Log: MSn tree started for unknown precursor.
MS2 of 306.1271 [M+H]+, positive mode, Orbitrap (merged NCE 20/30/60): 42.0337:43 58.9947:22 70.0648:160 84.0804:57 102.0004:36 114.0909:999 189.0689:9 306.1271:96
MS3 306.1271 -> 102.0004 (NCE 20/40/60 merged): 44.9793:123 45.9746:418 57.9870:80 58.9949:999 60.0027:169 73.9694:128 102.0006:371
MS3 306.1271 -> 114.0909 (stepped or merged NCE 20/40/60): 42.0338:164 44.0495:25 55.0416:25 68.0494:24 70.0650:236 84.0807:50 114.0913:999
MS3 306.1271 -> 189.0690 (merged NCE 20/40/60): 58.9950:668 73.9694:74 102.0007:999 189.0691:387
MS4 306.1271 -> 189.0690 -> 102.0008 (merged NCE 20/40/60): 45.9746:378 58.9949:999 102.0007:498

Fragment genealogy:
C15H20N3O2S+ -(C9H8N2OS)-> C6H12NO+
FORMULA: C15H19N3O2S
SMILES: Cc1ccc(-c2nnc(SCCN3CCOCC3)o2)cc1
